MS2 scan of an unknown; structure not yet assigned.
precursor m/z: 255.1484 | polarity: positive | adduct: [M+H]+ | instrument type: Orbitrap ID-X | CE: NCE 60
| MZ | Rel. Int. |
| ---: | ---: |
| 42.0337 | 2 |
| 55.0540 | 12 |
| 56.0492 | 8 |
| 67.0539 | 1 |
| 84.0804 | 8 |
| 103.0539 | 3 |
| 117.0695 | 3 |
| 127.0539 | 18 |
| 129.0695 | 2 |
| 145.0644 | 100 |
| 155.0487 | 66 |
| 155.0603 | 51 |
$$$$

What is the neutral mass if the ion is [M+H]+? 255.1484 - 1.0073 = 254.1411 Da.
Note: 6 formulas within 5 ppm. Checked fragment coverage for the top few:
C6H16F2N8O -1.5 ppm, 81%
C16H18N2O -3.1 ppm, 100%
C8H20ClFN6 -4.2 ppm, 36%
Taking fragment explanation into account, C16H18N2O ranks highest (-3.1 ppm; RDBE 9).
Taking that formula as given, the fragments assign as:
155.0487 C11H7O+, loss of C5H12N2
127.0539 C10H7+, loss of C6H12N2O
84.0804 C5H10N+, loss of C11H9NO; tetrahydropyridinium (piperidine type)
56.0492 C3H6N+, loss of C13H13NO
55.0540 C4H7+, loss of C12H12N2O
With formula C16H18N2O, the structure that explains the spectrum is C1CC(NC(=O)c2ccc3ccccc3c2)CCN1.
